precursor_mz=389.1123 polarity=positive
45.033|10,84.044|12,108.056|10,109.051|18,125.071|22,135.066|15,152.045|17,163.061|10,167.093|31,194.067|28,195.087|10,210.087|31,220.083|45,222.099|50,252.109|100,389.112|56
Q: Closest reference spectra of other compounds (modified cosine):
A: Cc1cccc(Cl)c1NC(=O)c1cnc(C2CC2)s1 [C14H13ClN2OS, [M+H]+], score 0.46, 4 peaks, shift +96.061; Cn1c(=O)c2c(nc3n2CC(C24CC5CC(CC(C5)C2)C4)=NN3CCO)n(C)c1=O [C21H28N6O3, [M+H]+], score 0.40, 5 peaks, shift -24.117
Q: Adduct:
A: [M+H]+
Q: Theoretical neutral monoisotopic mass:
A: 388.1051
Q: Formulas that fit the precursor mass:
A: C17H17ClN6O3 (-0.1 ppm), C11H18F2N4O9 (+2.2 ppm), C12H20ClF3N6OS (-2.5 ppm), C11H17F4N6O3P (+3.7 ppm); 83 CHNOPSFCl formulas within 5 ppm
Q: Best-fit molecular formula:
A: C17H17ClN6O3
Q: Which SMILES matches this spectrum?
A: n12c(-c3ccc(Cl)cc3)nnc1n(CCOC)c1c(=O)n(C)c(=O)n(C)c12
Q: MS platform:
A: Orbitrap ID-X
Q: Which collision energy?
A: stepped or merged NCE 20/30/60
